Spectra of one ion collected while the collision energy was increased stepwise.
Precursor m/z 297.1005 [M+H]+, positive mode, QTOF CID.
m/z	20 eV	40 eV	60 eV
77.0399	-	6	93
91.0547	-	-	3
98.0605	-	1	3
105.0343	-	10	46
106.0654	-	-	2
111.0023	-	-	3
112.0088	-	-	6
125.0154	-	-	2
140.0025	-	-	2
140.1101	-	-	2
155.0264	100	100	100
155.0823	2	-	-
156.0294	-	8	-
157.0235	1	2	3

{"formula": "C14H17ClN2O3", "smiles": "c1(CNC(=O)C2CC(=O)N(C)C2)ccc(OC)c(Cl)c1"}
